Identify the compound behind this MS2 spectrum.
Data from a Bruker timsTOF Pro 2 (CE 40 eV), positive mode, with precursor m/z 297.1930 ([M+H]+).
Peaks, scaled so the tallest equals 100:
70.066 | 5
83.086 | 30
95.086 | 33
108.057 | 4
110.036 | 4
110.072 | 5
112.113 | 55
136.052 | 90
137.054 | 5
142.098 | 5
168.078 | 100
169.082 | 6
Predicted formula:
C14H24N4O3
Connectivity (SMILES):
COCCn1ccc(NC(=O)N2CCCC(C)(O)CC2)n1
